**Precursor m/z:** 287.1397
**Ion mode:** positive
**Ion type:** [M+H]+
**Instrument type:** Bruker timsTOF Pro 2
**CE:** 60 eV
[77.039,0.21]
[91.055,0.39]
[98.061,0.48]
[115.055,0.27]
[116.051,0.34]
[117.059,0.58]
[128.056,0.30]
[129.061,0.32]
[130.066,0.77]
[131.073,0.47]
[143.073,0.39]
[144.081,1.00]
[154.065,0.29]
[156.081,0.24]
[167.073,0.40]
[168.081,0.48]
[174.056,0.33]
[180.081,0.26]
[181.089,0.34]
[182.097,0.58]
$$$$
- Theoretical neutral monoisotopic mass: 286.1317
- Which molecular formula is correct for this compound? C16H18N2O3
- Ring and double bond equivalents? 9
- Putative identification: 1-[(2,4-dimethyl-1,3-oxazol-5-yl)methyl]-1,2,3,4-tetrahydroquinoline-5-carboxylic acid
- Putative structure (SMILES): Cc1nc(C)c(CN2CCCc3c(C(=O)O)cccc32)o1
